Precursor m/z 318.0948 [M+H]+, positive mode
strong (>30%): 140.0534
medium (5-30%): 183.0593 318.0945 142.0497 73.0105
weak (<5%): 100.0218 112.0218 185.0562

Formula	C12H19N3O3S2
Fragments	183.0593 C8H11N2OS+; 140.0534 C7H10NS+; 73.0105 C3H5S+
Smiles	Cc1csc(C(C)(C)NC(=O)N2CCS(=O)(=O)CC2)n1
Name	N-[2-(4-methyl-1,3-thiazol-2-yl)propan-2-yl]-1,1-dioxo-1lambda6-thiomorpholine-4-carboxamide
Instrument	Bruker timsTOF Pro 2
Collision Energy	20/40/60 eV combined
Ccs	166.1
